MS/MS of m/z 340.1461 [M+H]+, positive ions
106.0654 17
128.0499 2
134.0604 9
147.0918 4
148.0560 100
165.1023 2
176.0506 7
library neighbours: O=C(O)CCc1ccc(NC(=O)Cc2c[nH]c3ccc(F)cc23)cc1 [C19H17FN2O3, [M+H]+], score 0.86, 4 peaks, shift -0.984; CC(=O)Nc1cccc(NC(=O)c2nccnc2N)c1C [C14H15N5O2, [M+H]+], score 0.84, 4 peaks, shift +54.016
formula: C19H18FN3O2
smiles: CNC(=O)Cc1ccccc1NC(=O)Cc1c[nH]c2cc(F)ccc12
instrument: Bruker timsTOF Pro 2
collision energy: 40 eV
ccs: 181.0
